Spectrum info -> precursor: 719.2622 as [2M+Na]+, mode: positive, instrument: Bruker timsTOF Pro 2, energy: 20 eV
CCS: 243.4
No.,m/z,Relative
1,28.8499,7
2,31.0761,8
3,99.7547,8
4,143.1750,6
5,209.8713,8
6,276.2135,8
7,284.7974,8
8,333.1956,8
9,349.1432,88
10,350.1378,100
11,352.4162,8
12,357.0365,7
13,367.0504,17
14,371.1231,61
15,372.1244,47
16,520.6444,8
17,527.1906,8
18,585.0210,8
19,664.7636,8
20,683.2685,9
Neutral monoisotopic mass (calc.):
348.1353
Predicted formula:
C17H21ClN4O2
What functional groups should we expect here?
lactam; aniline nitrogen; benzene ring; aryl chloride
Can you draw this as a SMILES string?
C1CC(=O)N(c2ccc(Cl)c(NCc3noc(CCCC)n3)c2)C1
